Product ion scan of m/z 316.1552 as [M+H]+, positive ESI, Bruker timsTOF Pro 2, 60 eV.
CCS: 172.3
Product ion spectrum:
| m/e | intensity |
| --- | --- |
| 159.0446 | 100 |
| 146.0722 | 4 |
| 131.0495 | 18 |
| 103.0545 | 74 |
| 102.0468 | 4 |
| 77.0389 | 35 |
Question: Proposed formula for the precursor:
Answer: C18H22NO4+
Question: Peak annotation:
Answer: 159.0446 C10H7O2+, 131.0495 C9H7O+, 103.0545 C8H7+, 102.0468 C8H6+, 77.0389 C6H5+
Question: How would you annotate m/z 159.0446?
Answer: C10H7O2+
Question: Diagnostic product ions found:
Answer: 77.0389 = phenyl
Question: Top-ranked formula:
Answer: C18H21NO4
Question: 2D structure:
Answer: Cc1oc2ccccc2c1C(=O)NC1CC(O)C12CCOCC2
